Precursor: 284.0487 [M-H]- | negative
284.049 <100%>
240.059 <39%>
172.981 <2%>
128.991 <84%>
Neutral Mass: 285.0568
Formula: C13H13ClFNO3
Fragments: 240.059 C12H12ClFNO-, 128.991 C6H3ClF-
Rdbe: 7
Smiles: CC1(C(=O)O)CCN(C(=O)c2ccc(Cl)cc2F)C1
Instrument: Orbitrap ID-X
Collision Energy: 20% (normalized)
